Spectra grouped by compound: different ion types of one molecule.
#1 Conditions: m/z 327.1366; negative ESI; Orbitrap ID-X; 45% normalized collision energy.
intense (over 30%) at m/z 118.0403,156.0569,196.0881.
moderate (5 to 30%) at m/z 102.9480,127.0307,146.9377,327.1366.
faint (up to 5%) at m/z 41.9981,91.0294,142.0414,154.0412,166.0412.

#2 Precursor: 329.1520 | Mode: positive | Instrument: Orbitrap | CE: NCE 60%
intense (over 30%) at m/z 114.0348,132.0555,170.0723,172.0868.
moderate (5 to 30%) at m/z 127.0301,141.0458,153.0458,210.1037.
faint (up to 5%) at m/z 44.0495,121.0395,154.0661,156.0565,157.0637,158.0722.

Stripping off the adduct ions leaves 328.1439 from 327.1366 as [M-H]-, 328.1447 from 329.1520 as [M+H]+.
Based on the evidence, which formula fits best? C16H17FN6O
Which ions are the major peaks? from the [M-H]- precursor, 166.0412 C10H4N3-; 156.0569 C9H6N3-; 127.0307 C8H3N2-
Write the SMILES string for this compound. Cc1nc(N(C)CC2CN(c3ccc(C#N)cn3)C2)[nH]c(=O)c1F
